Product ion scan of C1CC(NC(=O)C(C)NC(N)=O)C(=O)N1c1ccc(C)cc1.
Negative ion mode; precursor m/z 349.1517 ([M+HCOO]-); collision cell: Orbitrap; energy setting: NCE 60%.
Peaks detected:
strong [> 30 %]: 44.9977; 113.0715 [C5H9N2O-] | medium [5–30 %]: 41.9981 [CNO-]; 86.0606 [C4H8NO-]; 87.0559 [C3H7N2O-]; 106.0657 [C7H8N-]; 141.0664 [C6H9N2O2-]; 260.1396 [C14H18N3O2-] | weak [≤ 5 %]: 67.0296 [C3H3N2-]; 70.0293 [C3H4NO-]; 97.0402 [C4H5N2O-]; 111.0558 [C5H7N2O-]
